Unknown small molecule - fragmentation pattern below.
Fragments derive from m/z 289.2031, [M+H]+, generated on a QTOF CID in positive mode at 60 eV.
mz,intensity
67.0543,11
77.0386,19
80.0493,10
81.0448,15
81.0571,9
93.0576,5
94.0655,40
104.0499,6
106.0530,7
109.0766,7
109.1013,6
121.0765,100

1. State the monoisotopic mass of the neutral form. 288.1950
2. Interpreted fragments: 121.0765 C7H9N2+, 94.0655 C6H8N+, 77.0386 C6H5+
3. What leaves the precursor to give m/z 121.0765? C9H16N2O
4. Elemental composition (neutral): C16H24N4O
5. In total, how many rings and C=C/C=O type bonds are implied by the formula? 7
6. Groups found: urea, pyrazole
7. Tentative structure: O=C(NC1CCCc2cn[nH]c21)NC1CC12CCCCC2
